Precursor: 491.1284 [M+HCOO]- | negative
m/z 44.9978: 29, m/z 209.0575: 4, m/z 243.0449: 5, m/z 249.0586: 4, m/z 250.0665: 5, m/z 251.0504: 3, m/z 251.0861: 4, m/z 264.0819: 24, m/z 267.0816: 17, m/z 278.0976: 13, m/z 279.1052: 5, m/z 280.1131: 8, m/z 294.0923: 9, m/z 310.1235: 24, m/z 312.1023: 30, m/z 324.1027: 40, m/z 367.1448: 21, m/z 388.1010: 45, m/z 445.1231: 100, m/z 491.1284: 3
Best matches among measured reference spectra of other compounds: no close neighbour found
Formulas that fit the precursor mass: C14H18F3N10O2P (-0.4 ppm), C22H23FN2O5S (-2.2 ppm), C19H23N6O3PS (+2.7 ppm); 148 CHNOPSFCl formulas within 5 ppm
Neutral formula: C22H23FN2O5S
What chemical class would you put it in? Phenylpropanoids and polyketides > 2-arylbenzofuran flavonoids
Identify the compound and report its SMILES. CNC(=O)c1c(-c2ccc(F)cc2)oc2cc(N(CCO)S(C)(=O)=O)c(C3CC3)cc12
Identified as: Nesbuvir
Instrument: Orbitrap ID-X, MSn scans merged into one pseudo-MS2
Which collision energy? NCE 15/20/40/60 merged
